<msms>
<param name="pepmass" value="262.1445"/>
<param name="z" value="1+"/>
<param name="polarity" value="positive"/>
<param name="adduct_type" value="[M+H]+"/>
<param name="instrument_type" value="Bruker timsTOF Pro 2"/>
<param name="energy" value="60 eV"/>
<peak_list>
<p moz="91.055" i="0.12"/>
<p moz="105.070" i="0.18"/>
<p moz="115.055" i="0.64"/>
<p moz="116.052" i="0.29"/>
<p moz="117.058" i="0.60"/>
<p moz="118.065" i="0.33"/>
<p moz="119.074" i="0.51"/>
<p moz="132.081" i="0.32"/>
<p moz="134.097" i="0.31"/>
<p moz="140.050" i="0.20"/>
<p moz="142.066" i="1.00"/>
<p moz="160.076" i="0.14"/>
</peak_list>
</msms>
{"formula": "C15H19NO3", "smiles": "c12c(C)cccc1N(C(=O)CCCC(=O)OC)CC2"}
